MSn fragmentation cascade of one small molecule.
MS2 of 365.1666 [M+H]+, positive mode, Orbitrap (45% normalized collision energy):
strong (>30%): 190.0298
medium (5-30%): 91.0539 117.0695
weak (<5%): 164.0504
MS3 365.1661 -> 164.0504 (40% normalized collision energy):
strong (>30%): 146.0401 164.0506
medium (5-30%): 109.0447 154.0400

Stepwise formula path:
C22H22FN2O2+ -(C13H15NO)-> C9H7FNO+
Composition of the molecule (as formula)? C22H21FN2O2
What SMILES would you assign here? C1CN(C(=O)c2cc(F)c3[nH]c(=O)ccc3c2)C(C)C1Cc1ccccc1
